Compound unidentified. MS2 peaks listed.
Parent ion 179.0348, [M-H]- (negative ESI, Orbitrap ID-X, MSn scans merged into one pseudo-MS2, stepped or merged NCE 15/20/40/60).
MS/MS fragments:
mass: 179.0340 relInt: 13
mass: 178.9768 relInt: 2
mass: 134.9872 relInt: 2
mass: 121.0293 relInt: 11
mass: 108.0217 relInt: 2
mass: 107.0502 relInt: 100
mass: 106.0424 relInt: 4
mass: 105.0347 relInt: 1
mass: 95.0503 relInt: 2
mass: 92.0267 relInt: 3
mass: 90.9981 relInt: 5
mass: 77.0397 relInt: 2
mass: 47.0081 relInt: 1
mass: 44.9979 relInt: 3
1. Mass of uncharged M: 180.0423
2. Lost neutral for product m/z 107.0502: C2O3
3. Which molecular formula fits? C9H8O4
4. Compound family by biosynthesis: Shikimates and Phenylpropanoids > Phenylpropanoids (C6-C3)
5. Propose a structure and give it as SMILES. O=C(O)C(O)=Cc1ccc(O)cc1
6. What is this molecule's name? 2-Hydroxy-3-(4-hydroxy-phenyl)-propenoic acid
7. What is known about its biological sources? Haliclona cymaeformis, Ceratodictyon spongiosum
